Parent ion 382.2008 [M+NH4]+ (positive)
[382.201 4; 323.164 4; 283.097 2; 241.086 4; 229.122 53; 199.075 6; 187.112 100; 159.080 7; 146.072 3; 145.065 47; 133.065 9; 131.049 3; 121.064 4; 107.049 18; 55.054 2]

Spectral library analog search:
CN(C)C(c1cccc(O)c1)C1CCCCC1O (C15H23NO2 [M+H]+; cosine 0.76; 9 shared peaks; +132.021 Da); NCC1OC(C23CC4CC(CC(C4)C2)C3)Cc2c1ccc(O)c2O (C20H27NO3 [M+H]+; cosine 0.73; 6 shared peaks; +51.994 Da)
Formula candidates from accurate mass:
C10H27Cl2FN8O (+0.2 ppm), C15H28N2O6S (+0.5 ppm), C15H25F5O4 (-0.9 ppm), C23H24O4 (-1.3 ppm); 36 CHNOPSFCl formulas within 5 ppm
Based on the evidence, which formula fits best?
C23H24O4
Exercise: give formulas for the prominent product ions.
323.164 C21H23O3+, 229.122 C15H17O2+, 199.075 C13H11O2+, 187.112 C13H15O+, 159.080 C11H11O+, 145.065 C10H9O+, 133.065 C9H9O+, 107.049 C7H7O+
What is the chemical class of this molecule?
Benzenoids > Benzene and substituted derivatives > Diphenylmethanes
Inferred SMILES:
O=C(C)Oc1ccc(C(=C2CCCCC2)c2ccc(OC(C)=O)cc2)cc1
Can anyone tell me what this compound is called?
cyclofenil
MS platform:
Orbitrap ID-X
CE:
merged NCE 20/30/60
